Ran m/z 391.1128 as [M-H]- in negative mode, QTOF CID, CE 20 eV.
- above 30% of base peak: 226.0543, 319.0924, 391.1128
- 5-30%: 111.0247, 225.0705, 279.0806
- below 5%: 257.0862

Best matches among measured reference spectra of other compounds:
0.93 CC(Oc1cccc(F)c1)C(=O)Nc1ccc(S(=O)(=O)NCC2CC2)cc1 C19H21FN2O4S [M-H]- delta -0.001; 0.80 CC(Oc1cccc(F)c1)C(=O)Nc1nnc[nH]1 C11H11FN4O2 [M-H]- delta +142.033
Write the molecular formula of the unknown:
C19H21FN2O4S
What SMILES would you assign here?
CC(Oc1cccc(F)c1)C(=O)Nc1ccc(S(=O)(=O)N(C)C2CC2)cc1
